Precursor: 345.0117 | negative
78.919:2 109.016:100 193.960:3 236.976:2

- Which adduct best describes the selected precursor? [M-H]-
- Write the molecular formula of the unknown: C13H11BrN6O
- Which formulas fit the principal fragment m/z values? 109.016 C3HN4O-
- List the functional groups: amide; benzene ring; pyrazole; aryl bromide
- Inferred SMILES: Cc1cc(C(=O)Nc2nnc[nH]2)nn1-c1ccc(Br)cc1
- Name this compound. 1-(4-bromophenyl)-5-methyl-N-(4H-1,2,4-triazol-3-yl)-1H-pyrazole-3-carboxamide
- Instrument: Bruker timsTOF Pro 2
- Which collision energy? 40 eV
- CCS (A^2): 173.3
